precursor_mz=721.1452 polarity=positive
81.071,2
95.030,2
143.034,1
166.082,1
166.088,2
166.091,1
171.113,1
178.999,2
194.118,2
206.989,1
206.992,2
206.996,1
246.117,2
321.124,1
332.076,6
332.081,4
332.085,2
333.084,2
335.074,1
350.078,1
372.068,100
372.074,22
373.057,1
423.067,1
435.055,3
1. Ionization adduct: [2M+Na]+
2. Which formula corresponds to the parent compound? C14H17F2NO5S
3. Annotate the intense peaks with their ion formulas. 332.076 C14H16F2NO4S+
4. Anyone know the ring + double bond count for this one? 6
5. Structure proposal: O=C(O)C1CCCC(NS(=O)(=O)c2ccccc2OC(F)F)C1
6. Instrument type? Bruker timsTOF Pro 2
7. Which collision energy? stepped 20/40/60 eV
8. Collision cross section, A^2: 246.8
